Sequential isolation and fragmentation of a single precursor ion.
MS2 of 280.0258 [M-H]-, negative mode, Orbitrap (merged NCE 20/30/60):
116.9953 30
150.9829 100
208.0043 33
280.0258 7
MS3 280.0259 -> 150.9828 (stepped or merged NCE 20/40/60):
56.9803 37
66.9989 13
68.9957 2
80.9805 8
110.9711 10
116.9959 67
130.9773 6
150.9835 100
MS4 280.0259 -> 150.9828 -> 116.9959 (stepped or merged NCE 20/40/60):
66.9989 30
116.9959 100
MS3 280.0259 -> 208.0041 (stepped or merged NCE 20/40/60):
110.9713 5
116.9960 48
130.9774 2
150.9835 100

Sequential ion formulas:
C10H9F3NO3S- -(C5H7NO3)-> C5H2F3S- -(H2S)-> C5F3-
C10H9F3NO3S- -(FH5O3)-> C10H4F2NS-
- Formula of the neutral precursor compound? C10H10F3NO3S
- Putative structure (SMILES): CN(CCC(=O)O)C(=O)c1ccsc1C(F)(F)F
